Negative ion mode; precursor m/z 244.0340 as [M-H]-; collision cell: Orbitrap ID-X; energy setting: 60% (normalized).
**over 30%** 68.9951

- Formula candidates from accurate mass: C9H6F3N3O2 (+0.3 ppm), C10H10F2NO2P (-1.8 ppm), C14H9ClFN (+2.1 ppm), C6H16ClN3OS2 (-4.3 ppm); 13 CHNOPSFCl formulas within 5 ppm
- Neutral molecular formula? C9H6F3N3O2
- Note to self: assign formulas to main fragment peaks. 68.9951 CF3-
- Which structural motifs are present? carboxylic acid, pyridine, imidazole, trifluoromethyl
- Candidate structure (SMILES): OC(=O)c1cncc2nc(C(F)(F)F)n(C)c12
